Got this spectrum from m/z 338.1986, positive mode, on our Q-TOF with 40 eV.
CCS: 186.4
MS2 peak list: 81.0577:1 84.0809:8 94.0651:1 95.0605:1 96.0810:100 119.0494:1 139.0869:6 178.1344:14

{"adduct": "[M+H]+", "precursor_ion": "C19H24N5O+", "formula": "C19H23N5O", "smiles": "Cc1ccc(-c2nnc(CN3CCCC3Cn3cc(C)cn3)o2)cc1", "name": "2-({2-[(4-methyl-1H-pyrazol-1-yl)methyl]pyrrolidin-1-yl}methyl)-5-(4-methylphenyl)-1,3,4-oxadiazole"}
